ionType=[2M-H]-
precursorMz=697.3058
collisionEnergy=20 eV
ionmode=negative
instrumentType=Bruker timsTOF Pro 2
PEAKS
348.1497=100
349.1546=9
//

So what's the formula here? C16H23N5O2S
Which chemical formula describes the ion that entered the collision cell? C32H45N10O4S2-
